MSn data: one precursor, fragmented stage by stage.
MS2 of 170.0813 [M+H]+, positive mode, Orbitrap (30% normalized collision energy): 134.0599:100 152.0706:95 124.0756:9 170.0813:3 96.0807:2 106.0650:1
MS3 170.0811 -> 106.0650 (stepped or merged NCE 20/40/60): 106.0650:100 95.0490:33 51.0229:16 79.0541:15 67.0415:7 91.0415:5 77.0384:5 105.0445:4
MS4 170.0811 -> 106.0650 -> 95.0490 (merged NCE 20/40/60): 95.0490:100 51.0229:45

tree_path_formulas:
C8H12NO3+ -(CH4O3)-> C7H8N+
{"formula": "C8H11NO3", "class": "Pyridines and derivatives / Pyridoxines", "np_class": "Alkaloids; Nicotinic acid alkaloids", "name": "pyridoxine", "smiles": "n1cc(CO)c(CO)c(O)c1C", "reported_from": "Homo sapiens, Escherichia coli"}
